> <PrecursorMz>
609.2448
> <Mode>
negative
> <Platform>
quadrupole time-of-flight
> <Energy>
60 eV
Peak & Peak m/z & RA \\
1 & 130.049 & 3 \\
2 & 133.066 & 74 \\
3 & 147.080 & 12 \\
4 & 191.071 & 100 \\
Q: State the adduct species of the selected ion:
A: [2M-H]-
Q: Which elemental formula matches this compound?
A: C16H19NO5
Q: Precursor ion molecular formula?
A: C32H37N2O10-
Q: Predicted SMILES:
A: O=C(O)C1COCCN1C(=O)COc1ccc2c(c1)CCC2
